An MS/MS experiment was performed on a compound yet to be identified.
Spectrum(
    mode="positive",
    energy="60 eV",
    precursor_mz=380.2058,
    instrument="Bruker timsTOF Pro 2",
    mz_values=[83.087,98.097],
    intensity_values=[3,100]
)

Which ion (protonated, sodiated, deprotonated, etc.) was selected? [M+Na]+. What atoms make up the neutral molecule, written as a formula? C19H27N5O2. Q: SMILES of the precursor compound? C1CCCCC1C(=O)N1CCCCCC1c1noc(-c2cnn(C)c2)n1.
